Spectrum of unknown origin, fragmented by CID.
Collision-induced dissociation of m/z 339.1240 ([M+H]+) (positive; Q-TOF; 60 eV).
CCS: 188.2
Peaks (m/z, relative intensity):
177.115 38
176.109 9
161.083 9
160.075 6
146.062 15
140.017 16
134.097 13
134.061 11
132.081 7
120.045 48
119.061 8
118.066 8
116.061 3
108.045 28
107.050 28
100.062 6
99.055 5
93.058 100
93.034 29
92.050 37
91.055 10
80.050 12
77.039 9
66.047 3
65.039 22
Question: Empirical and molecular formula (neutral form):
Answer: C13H18N6O3S
Question: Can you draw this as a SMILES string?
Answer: Cn1nnc(NS(=O)(=O)c2ccc(NC(=O)C(C)(C)C)cc2)n1
